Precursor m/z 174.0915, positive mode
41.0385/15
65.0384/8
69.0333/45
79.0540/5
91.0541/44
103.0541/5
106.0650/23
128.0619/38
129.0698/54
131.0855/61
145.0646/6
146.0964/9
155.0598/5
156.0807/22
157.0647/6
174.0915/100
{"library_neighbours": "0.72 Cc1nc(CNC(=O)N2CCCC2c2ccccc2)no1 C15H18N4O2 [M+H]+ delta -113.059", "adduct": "[M+H-H2O]+", "formula": "C11H13NO2", "diagnostic_ions": "91.0541 = benzyl/tropylium", "rdbe": "6", "groups": "carboxylic acid, secondary amine, benzene ring, pyrrolidine", "smiles": "O=C(O)C1CCNC1c1ccccc1", "name": "2-phenylpyrrolidine-3-carboxylic acid", "instrument": "Orbitrap ID-X, MSn scans merged into one pseudo-MS2", "collision_energy": "NCE 20/30/40/60 merged"}
